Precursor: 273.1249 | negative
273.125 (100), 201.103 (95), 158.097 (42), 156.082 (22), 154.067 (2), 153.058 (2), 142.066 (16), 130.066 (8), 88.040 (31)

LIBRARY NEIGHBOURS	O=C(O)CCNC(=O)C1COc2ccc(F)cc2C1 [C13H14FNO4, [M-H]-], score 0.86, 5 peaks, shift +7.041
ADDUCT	[M-H]-
FORMULA	C15H18N2O3
SMILES	Cn1cc(CCC(=O)NCCC(=O)O)c2ccccc21
INSTRUMENT	Bruker timsTOF Pro 2
COLLISION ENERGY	20/40/60 eV combined
CCS	165.4
